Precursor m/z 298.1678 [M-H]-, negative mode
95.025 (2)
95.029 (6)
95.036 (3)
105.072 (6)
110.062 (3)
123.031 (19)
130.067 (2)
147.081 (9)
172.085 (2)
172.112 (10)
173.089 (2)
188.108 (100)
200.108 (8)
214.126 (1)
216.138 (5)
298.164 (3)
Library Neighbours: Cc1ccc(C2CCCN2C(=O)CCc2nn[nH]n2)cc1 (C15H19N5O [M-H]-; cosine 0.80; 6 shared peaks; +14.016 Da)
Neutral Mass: 299.1746
Candidate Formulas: C8H23ClFN9 (+0.6 ppm), C16H21N5O (+1.6 ppm), C10H26ClN5O3 (+8.9 ppm); 17 CHNOPSFCl formulas within 10 ppm
Formula: C16H21N5O
Precursor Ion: C16H20N5O-
Smiles: Cc1ccc(C2CCCN2C(=O)CCc2nn[nH]n2)cc1C
Name: 1-[2-(3,4-dimethylphenyl)pyrrolidin-1-yl]-3-(2H-1,2,3,4-tetrazol-5-yl)propan-1-one
Instrument: Bruker timsTOF Pro 2
Collision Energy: 40 eV
Ccs: 177.0
